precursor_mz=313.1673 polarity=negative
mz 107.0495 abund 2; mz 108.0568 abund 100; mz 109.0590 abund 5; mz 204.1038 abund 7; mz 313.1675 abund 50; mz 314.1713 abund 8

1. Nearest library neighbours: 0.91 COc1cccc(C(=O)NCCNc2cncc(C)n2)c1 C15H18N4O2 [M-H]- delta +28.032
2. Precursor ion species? [M-H]-
3. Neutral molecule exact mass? 314.1743
4. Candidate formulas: C17H22N4O2 (+1.0 ppm), C13H27FO7 (+1.6 ppm), C12H28FN2O4P (-7.9 ppm), C15H21F3N4 (+8.7 ppm), C13H18N10 (+9.5 ppm); 29 CHNOPSFCl formulas within 10 ppm
5. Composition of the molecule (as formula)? C17H22N4O2
6. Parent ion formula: C17H21N4O2-
7. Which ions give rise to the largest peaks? 204.1038 C12H14NO2-, 108.0568 C5H6N3-
8. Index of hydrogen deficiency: 9
9. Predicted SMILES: CC(C)c1ccc(O)c(C(=O)NCCn2cnnc2C2CC2)c1
10. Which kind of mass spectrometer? Bruker timsTOF Pro 2
11. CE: 20/40/60 eV combined
12. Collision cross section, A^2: 184.8
